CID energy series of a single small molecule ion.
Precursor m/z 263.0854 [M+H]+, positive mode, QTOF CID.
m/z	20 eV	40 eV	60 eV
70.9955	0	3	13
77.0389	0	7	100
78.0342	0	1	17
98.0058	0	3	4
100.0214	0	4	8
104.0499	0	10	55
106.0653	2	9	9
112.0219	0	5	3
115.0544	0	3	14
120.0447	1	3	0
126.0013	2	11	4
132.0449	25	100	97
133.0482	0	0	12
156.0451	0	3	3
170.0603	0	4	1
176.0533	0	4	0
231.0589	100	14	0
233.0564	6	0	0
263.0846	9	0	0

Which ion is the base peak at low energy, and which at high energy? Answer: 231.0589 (C12H11N2OS+) and 77.0389 (C6H5+), respectively.
Question: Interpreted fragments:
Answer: 231.0589 C12H11N2OS+, 132.0449 C8H6NO+, 126.0013 C5H4NOS+, 104.0499 C7H6N+, 77.0389 C6H5+
Question: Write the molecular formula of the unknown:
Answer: C13H14N2O2S
Question: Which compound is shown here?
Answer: N-[2-(methoxymethyl)phenyl]-4-methyl-1,3-thiazole-5-carboxamide
Question: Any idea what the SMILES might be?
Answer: COCc1ccccc1NC(=O)c1scnc1C
